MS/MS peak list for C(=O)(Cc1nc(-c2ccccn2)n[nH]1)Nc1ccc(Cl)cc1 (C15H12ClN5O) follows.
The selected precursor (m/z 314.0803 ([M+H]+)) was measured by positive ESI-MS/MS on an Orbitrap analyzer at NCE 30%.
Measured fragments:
105.045 | 2
128.026 | 3 C6H7ClN+
131.060 | 69
159.066 | 100 C8H7N4+
187.061 | 60 C9H7N4O+
296.070 | 11 C15H11ClN5+
314.080 | 28 C15H13ClN5O+
